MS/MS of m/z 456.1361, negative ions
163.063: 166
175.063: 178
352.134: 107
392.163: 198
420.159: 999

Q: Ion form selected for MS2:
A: [M+Cl]-
Q: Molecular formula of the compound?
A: C20H27N3O5S
Q: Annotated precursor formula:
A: C20H27ClN3O5S-
Q: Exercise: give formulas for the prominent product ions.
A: 420.159 C20H26N3O5S-, 392.163 C19H26N3O4S-, 352.134 C16H22N3O4S-
Q: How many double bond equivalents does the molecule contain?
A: 9
Q: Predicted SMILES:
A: O1c2ccc(S(=O)(=O)N3CCC(C(=O)N4CCCC4)CC3)cc2NC(=O)C1CC
Q: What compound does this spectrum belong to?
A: 2-ETHYL-6-{[4-(PYRROLIDINE-1-CARBONYL)PIPERIDIN-1-YL]SULFONYL}-3,4-DIHYDRO-2H-1,4-BENZOXAZIN-3-ONE
Q: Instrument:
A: Orbitrap ID-X
Q: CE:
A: NCE 15/20/60 merged
